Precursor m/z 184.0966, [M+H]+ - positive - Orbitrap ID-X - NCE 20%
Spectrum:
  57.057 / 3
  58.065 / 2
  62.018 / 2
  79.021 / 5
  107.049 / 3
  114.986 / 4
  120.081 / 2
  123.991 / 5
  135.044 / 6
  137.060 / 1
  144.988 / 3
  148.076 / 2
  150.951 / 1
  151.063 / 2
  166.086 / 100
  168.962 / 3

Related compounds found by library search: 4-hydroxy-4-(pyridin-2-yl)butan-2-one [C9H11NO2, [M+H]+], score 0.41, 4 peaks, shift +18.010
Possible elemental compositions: C7H15F2NS (0.0 ppm), C9H13NO3 (-1.2 ppm), C4H14ClN5O (+3.5 ppm)
What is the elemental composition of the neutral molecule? C9H13NO3
Proposed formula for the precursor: C9H14NO3+
Label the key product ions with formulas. 166.086 C9H12NO2+; 135.044 C8H7O2+; 107.049 C7H7O+
Which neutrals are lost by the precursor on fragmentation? H2O (water) to 166.086
Class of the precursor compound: Phenols
Pathway/superclass/class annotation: Alkaloids / Tyrosine alkaloids / Phenylethylamines
Identify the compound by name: DL-Adrenaline
Translate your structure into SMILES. CNCC(O)c1ccc(O)c(O)c1
Known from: Vicia faba, Homo sapiens and others
